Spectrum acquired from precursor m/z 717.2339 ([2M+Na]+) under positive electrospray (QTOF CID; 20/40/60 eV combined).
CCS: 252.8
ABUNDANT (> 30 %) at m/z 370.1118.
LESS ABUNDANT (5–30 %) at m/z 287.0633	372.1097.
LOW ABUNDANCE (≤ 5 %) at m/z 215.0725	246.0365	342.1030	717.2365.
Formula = C16H18FN5OS
Precursor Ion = C32H36F2N10NaO2S2+
